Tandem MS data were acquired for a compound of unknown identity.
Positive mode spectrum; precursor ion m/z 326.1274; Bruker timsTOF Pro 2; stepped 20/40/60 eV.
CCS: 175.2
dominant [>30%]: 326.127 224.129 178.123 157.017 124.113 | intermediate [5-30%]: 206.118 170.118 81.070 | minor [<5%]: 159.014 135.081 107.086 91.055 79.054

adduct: [M+H]+
formula: C15H20ClN3O3
smiles: O=C(O)C1CC2CCCCC2N1C(=O)CCn1cc(Cl)cn1
